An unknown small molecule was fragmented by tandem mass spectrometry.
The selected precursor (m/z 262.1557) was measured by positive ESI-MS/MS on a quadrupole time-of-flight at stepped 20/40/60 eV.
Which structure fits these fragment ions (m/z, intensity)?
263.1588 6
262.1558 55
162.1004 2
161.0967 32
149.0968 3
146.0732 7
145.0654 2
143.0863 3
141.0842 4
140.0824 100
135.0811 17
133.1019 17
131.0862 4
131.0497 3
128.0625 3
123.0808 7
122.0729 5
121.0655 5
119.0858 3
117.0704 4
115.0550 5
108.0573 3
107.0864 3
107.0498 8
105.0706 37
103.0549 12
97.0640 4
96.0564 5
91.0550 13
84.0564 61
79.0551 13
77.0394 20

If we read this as [M+H]+, the neutral should be 262.1557 - 1.0073 = 261.1484 Da.
Entry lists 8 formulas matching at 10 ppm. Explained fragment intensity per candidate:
C11H20FN3O3 -1.7 ppm, 52%
C14H19N3O2 +2.7 ppm, 97%
C7H16FN9O +8.6 ppm, 97%
Fragment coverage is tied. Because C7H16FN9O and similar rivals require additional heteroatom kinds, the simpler C14H19N3O2 is chosen (+2.7 ppm; RDBE 7).
Fragment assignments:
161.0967 C11H13O+, loss of C3H7N3O
140.0824 C6H10N3O+, loss of C8H10O
135.0811 C9H11O+, loss of C5H9N3O
133.1019 C10H13+, loss of C4H7N3O2
105.0706 C8H9+, loss of C6H11N3O2
91.0550 C7H7+, loss of C7H13N3O2
84.0564 C3H6N3+, loss of C11H14O2
79.0551 C6H7+, loss of C8H13N3O2
77.0394 C6H5+, loss of C8H15N3O2; phenyl
Likely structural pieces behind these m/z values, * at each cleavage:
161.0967 *CC(*)COc1cc(C)cc(C)c1
140.0824 *CC(O)Cn1cc(C)nn1
135.0811 *COc1cc(C)cc(C)c1
105.0706 *c1cc(C)cc(C)c1
Hit: 1-(3,5-dimethylphenoxy)-3-(4-methyl-1H-1,2,3-triazol-1-yl)propan-2-ol, C14H19N3O2, Cc1cc(C)cc(OCC(O)Cn2cc(C)nn2)c1
